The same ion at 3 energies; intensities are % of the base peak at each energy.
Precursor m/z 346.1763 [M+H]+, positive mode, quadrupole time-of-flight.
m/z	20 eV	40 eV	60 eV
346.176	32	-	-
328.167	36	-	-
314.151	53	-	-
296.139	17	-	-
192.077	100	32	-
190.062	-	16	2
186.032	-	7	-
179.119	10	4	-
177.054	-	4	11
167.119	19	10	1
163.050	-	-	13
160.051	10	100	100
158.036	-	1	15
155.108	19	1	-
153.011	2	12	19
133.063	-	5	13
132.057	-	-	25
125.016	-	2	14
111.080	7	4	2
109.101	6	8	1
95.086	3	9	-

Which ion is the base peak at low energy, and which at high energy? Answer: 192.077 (C9H10N3O2+) and 160.051 (C8H6N3O+), respectively.
1. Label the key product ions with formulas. 328.167 C18H22N3O3+; 314.151 C17H20N3O3+; 296.139 C17H18N3O2+; 192.077 C9H10N3O2+; 190.062 C9H8N3O2+; 163.050 C8H7N2O2+; 160.051 C8H6N3O+; 158.036 C8H4N3O+
2. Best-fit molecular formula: C18H23N3O4
3. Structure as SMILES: O1CCC(CC(=O)Nc2ccn3ncc(C(=O)OC)c3c2)CC1CC
